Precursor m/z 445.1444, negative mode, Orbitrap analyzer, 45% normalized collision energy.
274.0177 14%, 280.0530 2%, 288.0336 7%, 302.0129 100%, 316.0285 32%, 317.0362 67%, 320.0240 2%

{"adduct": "[M-H]-", "neutral_mass": "446.1521", "formula": "C22H24ClFN4O3", "smiles": "COc1cc2ncnc(Nc3ccc(F)c(Cl)c3)c2cc1OCCCN1CCOCC1", "name": "Gefitinib"}
